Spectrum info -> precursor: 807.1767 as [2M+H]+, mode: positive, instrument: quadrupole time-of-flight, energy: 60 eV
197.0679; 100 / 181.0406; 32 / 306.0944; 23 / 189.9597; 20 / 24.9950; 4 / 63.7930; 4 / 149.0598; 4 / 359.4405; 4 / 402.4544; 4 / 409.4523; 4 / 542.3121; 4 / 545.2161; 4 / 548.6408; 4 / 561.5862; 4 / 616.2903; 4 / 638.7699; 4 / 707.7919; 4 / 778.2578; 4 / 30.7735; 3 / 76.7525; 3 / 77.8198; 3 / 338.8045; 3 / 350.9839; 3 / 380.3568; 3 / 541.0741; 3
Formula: C18H17N3O6S
Precursor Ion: C36H35N6O12S2+
Smiles: COc1cc(C(=O)O)cc(NS(=O)(=O)c2cnn(-c3ccccc3)c2)c1OC
